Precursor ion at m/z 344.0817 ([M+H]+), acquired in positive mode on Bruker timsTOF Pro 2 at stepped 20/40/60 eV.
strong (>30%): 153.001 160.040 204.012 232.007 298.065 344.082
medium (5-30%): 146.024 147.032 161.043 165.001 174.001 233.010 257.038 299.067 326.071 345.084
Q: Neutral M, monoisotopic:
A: 343.0739
Q: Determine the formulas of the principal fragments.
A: 326.071 C15H12N5O2S+; 232.007 C11H6NO3S+; 204.012 C10H6NO2S+
Q: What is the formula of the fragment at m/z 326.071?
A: C15H12N5O2S+
Q: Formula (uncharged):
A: C15H13N5O3S
Q: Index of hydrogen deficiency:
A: 12
Q: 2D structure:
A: Cc1c(NC(=O)c2csc(-c3ccc4c(c3)OCO4)n2)nnn1C
Q: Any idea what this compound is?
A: 2-(1,3-dioxaindan-5-yl)-N-(1,5-dimethyl-1H-1,2,3-triazol-4-yl)-1,3-thiazole-4-carboxamide
